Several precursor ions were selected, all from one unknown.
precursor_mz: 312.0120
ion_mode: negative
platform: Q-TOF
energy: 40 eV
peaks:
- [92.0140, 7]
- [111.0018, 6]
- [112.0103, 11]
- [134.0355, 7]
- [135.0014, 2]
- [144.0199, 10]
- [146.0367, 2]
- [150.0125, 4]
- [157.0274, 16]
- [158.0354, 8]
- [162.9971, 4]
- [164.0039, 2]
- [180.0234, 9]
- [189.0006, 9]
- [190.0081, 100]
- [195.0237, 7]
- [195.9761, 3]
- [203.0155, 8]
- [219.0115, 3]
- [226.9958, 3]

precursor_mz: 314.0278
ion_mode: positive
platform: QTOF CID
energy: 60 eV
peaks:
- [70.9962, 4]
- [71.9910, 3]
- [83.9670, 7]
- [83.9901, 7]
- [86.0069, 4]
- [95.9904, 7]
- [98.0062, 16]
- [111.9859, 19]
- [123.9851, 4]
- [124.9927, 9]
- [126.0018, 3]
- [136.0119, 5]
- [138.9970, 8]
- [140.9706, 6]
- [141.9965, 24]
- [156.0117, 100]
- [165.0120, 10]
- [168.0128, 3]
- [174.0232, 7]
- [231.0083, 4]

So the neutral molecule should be 313.0193 from 312.0120 as [M-H]-, 313.0205 from 314.0278 as [M+H]+.
1. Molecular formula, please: C11H11N3O4S2
2. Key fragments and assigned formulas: from the [M-H]- precursor, 112.0103 C4H4N2S-, 111.0018 C4H3N2S-
3. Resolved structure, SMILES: C(=O)(O)c1csc(CNC(=O)c2csc(COC)n2)n1
